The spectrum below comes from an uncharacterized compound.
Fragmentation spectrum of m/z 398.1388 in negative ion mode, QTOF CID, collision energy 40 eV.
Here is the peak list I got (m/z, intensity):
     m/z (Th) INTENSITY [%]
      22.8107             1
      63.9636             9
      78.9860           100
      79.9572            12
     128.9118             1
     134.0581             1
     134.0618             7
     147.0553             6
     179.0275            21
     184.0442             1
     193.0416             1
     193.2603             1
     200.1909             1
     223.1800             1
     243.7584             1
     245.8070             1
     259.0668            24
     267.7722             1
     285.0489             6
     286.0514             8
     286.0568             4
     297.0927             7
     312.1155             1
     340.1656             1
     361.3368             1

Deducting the [M+HCOO]- adduct from the precursor gives 398.1388 - 44.9982 = 353.1406 Da.
Accurate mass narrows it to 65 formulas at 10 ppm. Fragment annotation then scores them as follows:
C16H23N3O4S -0.9 ppm, 90%
C10H24N7O3PS +2.0 ppm, 89%
C15H21FN5O2P -3.1 ppm, 81%
C17H19N7S -4.7 ppm, 87%
C14H28NO5PS -5.6 ppm, 80%
Looks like C16H23N3O4S is the answer: fragments fit, -0.9 ppm, RDBE 7.
Annotated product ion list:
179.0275 C8H7N2OS-, loss of C9H17NO5
134.0618 C8H8NO-, loss of C9H16N2O5S
79.9572 O3S-, loss of C17H24N3O3
78.9860 CH3O2S-, loss of C16H21N3O4
63.9636 O2S-, loss of C17H24N3O4
Cleaved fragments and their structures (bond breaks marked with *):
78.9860 *S(C)(=O)=O
Formula C16H23N3O4S - structure Cc1ccccc1N(CC(=O)N1CCC(C(N)=O)CC1)S(C)(=O)=O.
